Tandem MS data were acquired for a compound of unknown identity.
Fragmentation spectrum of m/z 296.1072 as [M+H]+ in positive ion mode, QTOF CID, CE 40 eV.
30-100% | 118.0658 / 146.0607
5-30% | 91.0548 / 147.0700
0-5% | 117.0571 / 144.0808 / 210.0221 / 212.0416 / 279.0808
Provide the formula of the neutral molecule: C13H17N3O3S
Which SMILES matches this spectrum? NC1CCN(S(=O)(=O)c2ccc3c(c2)C(=O)NCC3)C1
